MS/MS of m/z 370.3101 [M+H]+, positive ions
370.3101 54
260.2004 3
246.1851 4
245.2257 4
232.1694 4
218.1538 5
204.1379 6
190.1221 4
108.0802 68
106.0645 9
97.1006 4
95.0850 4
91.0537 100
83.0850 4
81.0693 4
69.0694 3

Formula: C25H39NO
Diagnostic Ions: 91.0537 = benzyl/tropylium
Smiles: CCCCCC=CCC=CCCCCCCCC(=O)NCc1ccccc1
Name: N-Benzyl Linoleamide
Instrument: Orbitrap ID-X
Collision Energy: NCE 20
